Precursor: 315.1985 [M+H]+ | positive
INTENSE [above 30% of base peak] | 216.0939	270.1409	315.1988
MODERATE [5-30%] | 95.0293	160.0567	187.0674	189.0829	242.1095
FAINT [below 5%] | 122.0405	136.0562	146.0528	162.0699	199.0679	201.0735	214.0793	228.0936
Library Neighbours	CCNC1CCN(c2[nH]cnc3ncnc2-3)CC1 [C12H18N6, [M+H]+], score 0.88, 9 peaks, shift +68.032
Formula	C18H23FN4
Precursor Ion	C18H24FN4+
Fragments	270.1409 C16H17FN3+, 242.1095 C14H13FN3+, 228.0936 C13H11FN3+, 216.0939 C12H11FN3+, 189.0829 C11H10FN2+, 187.0674 C11H8FN2+, 95.0293 C6H4F+
Neutral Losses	C2H7N (dimethylamine or ethylamine) to 270.1409
Groups	secondary amine; benzene ring; piperidine; aryl fluoride
Smiles	CCNC1CCN(c2nnc(-c3cccc(F)c3)cc2C)CC1
Instrument	Bruker timsTOF Pro 2
Collision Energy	20/40/60 eV combined
Ccs	177.9
